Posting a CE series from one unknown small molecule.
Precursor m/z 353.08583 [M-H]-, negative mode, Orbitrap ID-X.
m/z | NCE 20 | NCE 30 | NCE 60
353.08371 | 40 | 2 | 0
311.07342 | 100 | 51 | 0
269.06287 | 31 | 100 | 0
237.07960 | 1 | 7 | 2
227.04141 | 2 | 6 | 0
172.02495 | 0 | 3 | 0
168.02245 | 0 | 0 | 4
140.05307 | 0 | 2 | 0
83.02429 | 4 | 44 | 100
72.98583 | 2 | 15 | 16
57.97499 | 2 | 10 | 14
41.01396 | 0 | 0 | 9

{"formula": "C13H18N6O2S2", "smiles": "C(CCCCc1nnc(NC(C)=O)s1)c1nnc(NC(C)=O)s1"}
